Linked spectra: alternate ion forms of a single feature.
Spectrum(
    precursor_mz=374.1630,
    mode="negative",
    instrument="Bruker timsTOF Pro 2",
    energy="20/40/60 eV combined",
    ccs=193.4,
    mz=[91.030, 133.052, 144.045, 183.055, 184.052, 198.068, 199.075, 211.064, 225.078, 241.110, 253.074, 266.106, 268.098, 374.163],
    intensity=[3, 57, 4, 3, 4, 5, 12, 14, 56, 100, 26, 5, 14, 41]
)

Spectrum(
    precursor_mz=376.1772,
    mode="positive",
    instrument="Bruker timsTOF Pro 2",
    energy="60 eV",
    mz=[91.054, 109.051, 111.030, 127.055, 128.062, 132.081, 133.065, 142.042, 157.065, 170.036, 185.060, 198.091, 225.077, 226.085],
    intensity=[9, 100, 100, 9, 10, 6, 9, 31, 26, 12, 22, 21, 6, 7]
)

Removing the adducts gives 375.1703 from 374.1630 as [M-H]-, 375.1699 from 376.1772 as [M+H]+.
- Assigned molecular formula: C21H21N5O2
- Top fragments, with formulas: from the [M-H]- precursor, 268.098 C14H12N4O2-, 253.074 C13H9N4O2-, 241.110 C13H13N4O-, 225.078 C12H9N4O-, 133.052 C6H5N4-
- Inferred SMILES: COc1ccc(C2C(C(=O)Nc3ccccc3C)=C(C)Nc3ncnn32)cc1
- Title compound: 7-(4-methoxyphenyl)-5-methyl-N-(2-methylphenyl)-4H,7H-[1,2,4]triazolo[1,5-a]pyrimidine-6-carboxamide
